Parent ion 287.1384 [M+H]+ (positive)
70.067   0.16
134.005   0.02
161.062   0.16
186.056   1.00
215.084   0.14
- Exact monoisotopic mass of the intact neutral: 286.1317
- Which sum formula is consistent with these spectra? C16H18N2O3
- Determine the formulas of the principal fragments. 215.084 C12H11N2O2+, 186.056 C11H8NO2+, 70.067 C4H8N+
- From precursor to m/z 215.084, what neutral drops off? C4H8O
- Groups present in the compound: amide; methoxy; benzene ring; pyridine
- Identify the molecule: 3-[2-(methoxymethyl)azetidine-1-carbonyl]-7-methylquinolin-4-ol
- What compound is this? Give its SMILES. COCC1CCN1C(=O)c1cnc2cc(C)ccc2c1O
- Instrument: Bruker timsTOF Pro 2
- Which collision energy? 20 eV
- Collision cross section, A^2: 165.1
